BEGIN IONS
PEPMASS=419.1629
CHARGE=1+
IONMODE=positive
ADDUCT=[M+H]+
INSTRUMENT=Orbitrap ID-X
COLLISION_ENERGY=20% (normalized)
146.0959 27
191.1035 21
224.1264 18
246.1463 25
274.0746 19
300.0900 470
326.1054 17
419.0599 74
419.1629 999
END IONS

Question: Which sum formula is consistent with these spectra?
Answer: C24H23ClN4O
Question: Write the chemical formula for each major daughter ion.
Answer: 300.0900 C16H15ClN3O+
Question: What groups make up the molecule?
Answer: ketone, aniline nitrogen, benzene ring, piperazine, pyrimidine, aryl chloride
Question: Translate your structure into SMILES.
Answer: O=C1CC(c2cccc(Cl)c2)Cc2nc(N3CCN(c4ccccc4)CC3)ncc21
